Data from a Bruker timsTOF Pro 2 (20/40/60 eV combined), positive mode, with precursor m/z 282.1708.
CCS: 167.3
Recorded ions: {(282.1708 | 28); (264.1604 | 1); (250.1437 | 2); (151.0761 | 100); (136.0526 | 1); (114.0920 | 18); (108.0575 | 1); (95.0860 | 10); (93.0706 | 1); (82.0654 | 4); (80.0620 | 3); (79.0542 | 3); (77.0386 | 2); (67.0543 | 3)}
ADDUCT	[M+H]+
FORMULA	C15H23NO4
SMILES	CCc1cc(C(=O)N2CC(OC)CC2CO)oc1CC
